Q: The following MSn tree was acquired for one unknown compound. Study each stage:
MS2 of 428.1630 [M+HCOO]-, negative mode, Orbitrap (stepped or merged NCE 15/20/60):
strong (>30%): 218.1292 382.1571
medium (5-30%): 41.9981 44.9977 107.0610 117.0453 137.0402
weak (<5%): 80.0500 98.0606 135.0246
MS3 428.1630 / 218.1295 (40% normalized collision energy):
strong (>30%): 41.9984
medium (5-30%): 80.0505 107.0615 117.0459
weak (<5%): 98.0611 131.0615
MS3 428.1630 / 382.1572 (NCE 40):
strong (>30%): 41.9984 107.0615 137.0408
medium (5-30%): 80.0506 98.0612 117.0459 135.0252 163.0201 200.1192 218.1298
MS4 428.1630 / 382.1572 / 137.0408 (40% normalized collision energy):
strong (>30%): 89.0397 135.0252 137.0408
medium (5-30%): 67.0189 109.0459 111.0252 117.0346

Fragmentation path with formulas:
C22H23FN3O5-, minus C10H7FO4 gives C12H16N3O-
C22H23FN3O5-, minus CH2O2 gives C21H21FN3O3-, minus C13H15N3O2 gives C8H6FO-
formula	C21H22FN3O3
smiles	NC(=O)C1CCN(c2ccccc2NC(=O)C2Cc3cc(F)ccc3O2)CC1
